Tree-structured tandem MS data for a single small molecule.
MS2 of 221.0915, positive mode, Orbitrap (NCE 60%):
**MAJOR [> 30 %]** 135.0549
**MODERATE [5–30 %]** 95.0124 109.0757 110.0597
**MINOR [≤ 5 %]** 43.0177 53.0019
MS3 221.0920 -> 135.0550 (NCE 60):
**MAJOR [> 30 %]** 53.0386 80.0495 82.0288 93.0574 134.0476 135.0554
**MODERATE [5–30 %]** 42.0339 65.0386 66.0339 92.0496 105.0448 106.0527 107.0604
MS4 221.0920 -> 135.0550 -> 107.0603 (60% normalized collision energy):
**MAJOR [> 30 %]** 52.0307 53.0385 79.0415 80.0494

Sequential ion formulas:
C11H13N2O3+ -(C4H6O2)-> C7H7N2O+ -(CO)-> C6H7N2+
Ion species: [M+H]+
So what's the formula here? C11H12N2O3
Any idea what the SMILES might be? Cc1cc(NC(=O)C2(C(=O)O)CC2)ccn1
